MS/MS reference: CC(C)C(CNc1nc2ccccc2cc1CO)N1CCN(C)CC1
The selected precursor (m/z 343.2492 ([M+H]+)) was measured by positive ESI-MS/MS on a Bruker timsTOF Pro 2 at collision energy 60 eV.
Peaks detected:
Mid	116.050 / 128.050 / 130.066 / 140.050 / 157.077 / 169.077 / 183.092 / 195.093
High	115.055 / 142.066 / 181.076 / 182.083
